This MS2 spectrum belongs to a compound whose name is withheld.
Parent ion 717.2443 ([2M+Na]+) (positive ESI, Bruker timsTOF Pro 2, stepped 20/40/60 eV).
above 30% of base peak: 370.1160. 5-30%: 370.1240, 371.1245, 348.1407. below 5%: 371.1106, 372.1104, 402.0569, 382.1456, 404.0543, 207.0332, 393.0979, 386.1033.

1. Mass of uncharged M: 347.1281
2. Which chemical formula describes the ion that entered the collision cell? C34H36F2N6NaO8+
3. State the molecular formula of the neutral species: C17H18FN3O4
4. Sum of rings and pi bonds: 10
5. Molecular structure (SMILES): Cc1nc2cc(F)cc(C(=O)N3CCOC(CC(=O)O)C3)c2nc1C
6. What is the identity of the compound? 2-[4-(7-fluoro-2,3-dimethylquinoxaline-5-carbonyl)morpholin-2-yl]acetic acid
